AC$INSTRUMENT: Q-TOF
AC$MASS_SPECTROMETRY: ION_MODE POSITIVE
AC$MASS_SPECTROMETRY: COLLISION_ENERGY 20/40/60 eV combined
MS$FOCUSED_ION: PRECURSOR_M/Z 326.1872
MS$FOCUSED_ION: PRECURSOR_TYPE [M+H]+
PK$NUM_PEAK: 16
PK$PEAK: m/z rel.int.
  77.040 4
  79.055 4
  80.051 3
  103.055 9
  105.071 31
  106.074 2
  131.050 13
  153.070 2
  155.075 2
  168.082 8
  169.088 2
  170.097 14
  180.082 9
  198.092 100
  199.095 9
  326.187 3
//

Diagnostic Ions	77.040 = phenyl
Formula	C19H23N3O2
Groups	amide, lactam, benzene ring
Smiles	CC1NC(=O)CCC1NC(=O)c1cccn1CCc1ccccc1
